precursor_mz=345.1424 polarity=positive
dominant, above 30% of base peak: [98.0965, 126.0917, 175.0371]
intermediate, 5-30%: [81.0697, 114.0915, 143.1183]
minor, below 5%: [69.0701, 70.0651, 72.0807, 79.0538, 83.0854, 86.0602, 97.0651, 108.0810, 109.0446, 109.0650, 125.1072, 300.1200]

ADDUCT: [M+H]+
FORMULA: C16H19F3N2O3
FRAGMENTS: 175.0371 C8H6F3O+, 143.1183 C7H15N2O+, 126.0917 C7H12NO+, 114.0915 C6H12NO+, 98.0965 C6H12N+
SMILES: CC1CCC(C(N)=O)CN1C(=O)Cc1ccc(OC(F)(F)F)cc1
INSTRUMENT: Bruker timsTOF Pro 2
COLLISION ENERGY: 40 eV
CCS: 175.7
